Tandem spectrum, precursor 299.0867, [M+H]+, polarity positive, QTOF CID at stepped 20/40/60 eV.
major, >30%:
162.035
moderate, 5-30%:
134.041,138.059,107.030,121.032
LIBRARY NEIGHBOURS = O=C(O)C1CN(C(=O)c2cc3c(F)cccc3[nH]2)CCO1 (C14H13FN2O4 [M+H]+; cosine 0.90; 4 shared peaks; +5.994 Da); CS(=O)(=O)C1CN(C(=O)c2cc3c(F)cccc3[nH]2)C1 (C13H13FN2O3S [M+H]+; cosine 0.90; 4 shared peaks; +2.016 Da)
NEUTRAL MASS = 298.0787
FORMULA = C13H15FN2O3S
SMILES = CS(=O)(=O)CCCNC(=O)c1c[nH]c2ccc(F)cc12
